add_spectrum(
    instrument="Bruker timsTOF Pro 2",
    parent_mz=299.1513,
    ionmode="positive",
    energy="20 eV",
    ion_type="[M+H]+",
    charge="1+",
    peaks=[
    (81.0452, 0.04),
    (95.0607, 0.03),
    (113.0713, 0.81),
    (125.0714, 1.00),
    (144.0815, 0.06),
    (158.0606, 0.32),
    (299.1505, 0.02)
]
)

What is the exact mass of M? 298.1430
Can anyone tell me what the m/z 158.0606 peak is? C10H8NO+
Anyone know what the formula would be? C16H18N4O2
Output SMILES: Cc1ccc2cc(C(=O)NCc3cnn(CCO)c3)[nH]c2c1
Title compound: N-{[1-(2-hydroxyethyl)-1H-pyrazol-4-yl]methyl}-6-methyl-1H-indole-2-carboxamide
